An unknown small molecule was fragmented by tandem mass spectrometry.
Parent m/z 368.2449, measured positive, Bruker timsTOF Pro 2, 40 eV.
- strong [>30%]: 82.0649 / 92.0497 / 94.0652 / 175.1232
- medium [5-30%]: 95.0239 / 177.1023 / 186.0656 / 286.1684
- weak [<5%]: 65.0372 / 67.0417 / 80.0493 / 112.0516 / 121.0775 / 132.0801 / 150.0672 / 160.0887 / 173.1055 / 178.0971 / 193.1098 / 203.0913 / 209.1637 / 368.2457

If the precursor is [M+H]+, then M = 368.2449 - 1.0073 = 367.2376 Da.
The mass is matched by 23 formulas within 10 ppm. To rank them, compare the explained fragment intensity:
C21H29N5O +1.1 ppm, 98%
C19H34N3O2P -3.4 ppm, 97%
C18H30FN5O2 -2.0 ppm, 96%
C20H34ClN3O -3.9 ppm, 96%
C18H33N5OS -8.1 ppm, 96%
Best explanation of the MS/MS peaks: C21H29N5O (+1.1 ppm, RDBE 10).
Product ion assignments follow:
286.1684 C15H20N5O+, loss of C6H10
177.1023 C10H13N2O+, loss of C11H17N3
175.1232 C11H15N2+, loss of C10H15N3O
95.0239 C4H3N2O+, loss of C17H27N3
94.0652 C6H8N+, loss of C15H22N4O
92.0497 C6H6N+, loss of C15H24N4O
82.0649 C5H8N+, loss of C16H22N4O
It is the C21H29N5O compound drawn as O=C(NC1CCN(Cc2cccnc2)CC1)c1ccn(C2CCCCC2)n1.
